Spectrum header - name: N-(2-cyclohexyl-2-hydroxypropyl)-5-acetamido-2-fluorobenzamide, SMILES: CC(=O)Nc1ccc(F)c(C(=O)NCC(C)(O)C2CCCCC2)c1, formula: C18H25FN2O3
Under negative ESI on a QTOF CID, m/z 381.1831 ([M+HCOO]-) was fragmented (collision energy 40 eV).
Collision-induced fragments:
strong (>30%): 152.0515 [C8H7FNO-]
medium (5-30%): 110.0407 [C6H5FN-] 132.0455 [C8H6NO-] 335.1781 [C18H24FN2O3-]
weak (<5%): 293.1679 [C16H22FN2O2-] 315.1712 [C18H23N2O3-]
Collision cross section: 188.5
